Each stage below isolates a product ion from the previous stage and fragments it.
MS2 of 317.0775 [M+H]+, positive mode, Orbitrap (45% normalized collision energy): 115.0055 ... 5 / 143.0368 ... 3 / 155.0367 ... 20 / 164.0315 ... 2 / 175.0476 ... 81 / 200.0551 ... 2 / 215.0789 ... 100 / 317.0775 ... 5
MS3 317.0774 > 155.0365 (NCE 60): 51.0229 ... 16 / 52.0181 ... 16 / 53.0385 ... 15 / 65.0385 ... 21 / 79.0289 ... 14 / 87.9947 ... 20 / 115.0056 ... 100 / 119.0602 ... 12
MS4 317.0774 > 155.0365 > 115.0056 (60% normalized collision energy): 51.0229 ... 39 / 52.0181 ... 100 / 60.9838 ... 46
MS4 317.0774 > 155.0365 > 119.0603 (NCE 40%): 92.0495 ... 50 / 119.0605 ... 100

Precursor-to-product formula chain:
C13H13ClF3N4+ -(C6H5F3N2)-> C7H8ClN2+ -(C3H4)-> C4H4ClN2+
C13H13ClF3N4+ -(C6H5F3N2)-> C7H8ClN2+ -(ClH)-> C7H7N2+
formula: C13H12ClF3N4
smiles: FC(F)(F)c1ccc(N2CC(Cn3cc(Cl)cn3)C2)nc1
